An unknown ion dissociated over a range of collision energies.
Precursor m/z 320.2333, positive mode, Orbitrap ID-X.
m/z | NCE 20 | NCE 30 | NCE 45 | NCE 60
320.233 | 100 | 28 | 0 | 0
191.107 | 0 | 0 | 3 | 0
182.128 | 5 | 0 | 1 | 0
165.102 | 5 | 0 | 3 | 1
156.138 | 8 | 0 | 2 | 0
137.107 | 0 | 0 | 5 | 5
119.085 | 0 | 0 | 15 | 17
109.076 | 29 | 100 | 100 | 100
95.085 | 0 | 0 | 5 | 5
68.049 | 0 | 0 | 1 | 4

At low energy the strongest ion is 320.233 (C18H30N3O2+), but at high energy 109.076 (C6H9N2+) outgrows it.
What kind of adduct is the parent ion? [M+H]+
Best-fit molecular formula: C18H29N3O2
Write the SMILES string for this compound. Cc1n[nH]c(C)c1CC(C)C(=O)NC1CCCC12CCOCC2
